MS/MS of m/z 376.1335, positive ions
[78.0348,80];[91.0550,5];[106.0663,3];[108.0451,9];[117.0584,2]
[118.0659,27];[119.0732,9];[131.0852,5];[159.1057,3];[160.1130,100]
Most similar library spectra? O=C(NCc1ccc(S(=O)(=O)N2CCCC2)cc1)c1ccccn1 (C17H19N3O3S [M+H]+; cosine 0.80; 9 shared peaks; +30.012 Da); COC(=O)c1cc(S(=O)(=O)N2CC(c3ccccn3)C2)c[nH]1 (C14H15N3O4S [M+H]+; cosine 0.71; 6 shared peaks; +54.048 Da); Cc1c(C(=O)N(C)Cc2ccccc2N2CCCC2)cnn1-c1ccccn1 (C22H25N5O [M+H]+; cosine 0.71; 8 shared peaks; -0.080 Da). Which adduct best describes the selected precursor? [M+H]+. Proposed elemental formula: C18H21N3O4S. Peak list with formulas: 118.0659 C8H8N+; 108.0451 C6H6NO+; 78.0348 C5H4N+. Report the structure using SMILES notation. COc1cccnc1C(=O)NCc1ccc(S(=O)(=O)N2CCCC2)cc1. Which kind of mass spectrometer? Bruker timsTOF Pro 2. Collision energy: 60 eV. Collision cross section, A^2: 196.9.
